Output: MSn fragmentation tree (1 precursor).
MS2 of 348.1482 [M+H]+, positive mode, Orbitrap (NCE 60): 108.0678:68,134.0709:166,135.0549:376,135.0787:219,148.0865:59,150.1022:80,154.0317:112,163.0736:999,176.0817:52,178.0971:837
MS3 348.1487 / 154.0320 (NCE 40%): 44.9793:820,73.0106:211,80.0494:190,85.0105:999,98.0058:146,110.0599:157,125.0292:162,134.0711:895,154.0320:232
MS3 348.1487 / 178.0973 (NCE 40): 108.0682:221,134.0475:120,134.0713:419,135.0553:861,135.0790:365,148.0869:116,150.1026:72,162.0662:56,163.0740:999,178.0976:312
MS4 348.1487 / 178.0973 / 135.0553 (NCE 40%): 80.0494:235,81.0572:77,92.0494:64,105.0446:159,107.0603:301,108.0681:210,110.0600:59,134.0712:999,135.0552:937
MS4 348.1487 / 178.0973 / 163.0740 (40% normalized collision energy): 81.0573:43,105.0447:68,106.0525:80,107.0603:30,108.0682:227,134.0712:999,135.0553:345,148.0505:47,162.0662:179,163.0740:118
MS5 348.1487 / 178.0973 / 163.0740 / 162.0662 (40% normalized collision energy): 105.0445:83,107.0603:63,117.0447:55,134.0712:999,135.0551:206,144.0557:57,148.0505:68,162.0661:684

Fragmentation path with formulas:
C16H22N5O2S+, minus C9H14N4O gives C7H8NOS+
C16H22N5O2S+, minus C7H10N2OS gives C9H12N3O+, minus C2H5N gives C7H7N2O+
C16H22N5O2S+, minus C7H10N2OS gives C9H12N3O+, minus CH3 gives C8H9N3O+, minus H gives C8H8N3O+
- Chemical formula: C16H21N5O2S
- Inferred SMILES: c1(N(C)C)nc(C)ccc1NC(=O)NCc1nc2c(s1)COCC2
